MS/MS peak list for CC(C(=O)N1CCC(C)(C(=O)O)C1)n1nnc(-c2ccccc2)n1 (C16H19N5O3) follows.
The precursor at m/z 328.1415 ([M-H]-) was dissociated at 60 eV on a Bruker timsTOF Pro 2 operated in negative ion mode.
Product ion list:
117.046 Th, 1000
89.040 Th, 433
128.072 Th, 306
135.055 Th, 53
138.097 Th, 31
119.052 Th, 25
Collision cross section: 188.4
